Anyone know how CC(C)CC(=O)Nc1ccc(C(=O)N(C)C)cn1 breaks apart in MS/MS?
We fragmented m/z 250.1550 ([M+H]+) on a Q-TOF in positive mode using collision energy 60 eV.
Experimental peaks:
(72.0447) 87.0 | (78.0342) 100.0 | (93.0451) 65.4 | (94.0524) 26.4 | (95.0607) 13.1 | (97.0766) 14.2 | (106.0293) 51.6 | (123.0555) 62.5
Collision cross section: 164.3
